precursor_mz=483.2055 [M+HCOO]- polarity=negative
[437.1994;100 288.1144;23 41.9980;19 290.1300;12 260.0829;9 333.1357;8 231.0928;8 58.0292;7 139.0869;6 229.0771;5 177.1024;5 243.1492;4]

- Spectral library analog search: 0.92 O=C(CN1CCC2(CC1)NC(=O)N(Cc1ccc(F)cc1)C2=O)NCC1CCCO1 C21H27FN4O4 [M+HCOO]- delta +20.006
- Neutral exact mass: 438.2067
- Candidate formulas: C24H27FN4O3 (+1.3 ppm), C21H32Cl2N6 (+1.7 ppm), C16H26N10O5 (-3.3 ppm), C24H36ClO3P (-4.0 ppm), C17H24F2N10O2 (+4.8 ppm); 73 CHNOPSFCl formulas within 5 ppm
- Give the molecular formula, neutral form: C24H27FN4O3
- Output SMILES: O=C(CN1CCC2(CC1)NC(=O)N(Cc1ccc(F)cc1)C2=O)NCCc1ccccc1
- Which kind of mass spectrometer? Orbitrap ID-X
- CE: NCE 15/20/60 merged
